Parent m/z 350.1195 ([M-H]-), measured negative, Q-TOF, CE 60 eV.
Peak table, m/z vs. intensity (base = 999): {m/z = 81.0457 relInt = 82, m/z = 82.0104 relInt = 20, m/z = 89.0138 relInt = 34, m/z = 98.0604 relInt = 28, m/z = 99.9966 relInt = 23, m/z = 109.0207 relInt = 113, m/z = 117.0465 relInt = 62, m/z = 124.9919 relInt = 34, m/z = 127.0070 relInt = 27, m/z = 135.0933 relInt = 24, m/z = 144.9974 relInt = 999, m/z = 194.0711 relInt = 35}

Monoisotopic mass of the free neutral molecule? 351.1262. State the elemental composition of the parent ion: C16H18ClFN5O-. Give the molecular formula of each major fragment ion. 144.9974 C5H3ClFN2-; 109.0207 C5H2FN2-; 81.0457 C4H5N2-. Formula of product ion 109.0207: C5H2FN2-. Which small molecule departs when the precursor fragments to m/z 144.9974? C11H15N3O. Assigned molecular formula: C16H19ClFN5O. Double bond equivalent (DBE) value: 9. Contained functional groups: lactam; aniline nitrogen; pyridine; pyrazole; aryl fluoride; aryl chloride. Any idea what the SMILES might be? C(Nc1ncc(Cl)cc1F)C1CCC(=O)N(C)C1c1cnn(C)c1. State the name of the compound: (5R,6S)-5-{[(5-chloro-3-fluoropyridin-2-yl)amino]methyl}-1-methyl-6-(1-methyl-1H-pyrazol-4-yl)piperidin-2-one.
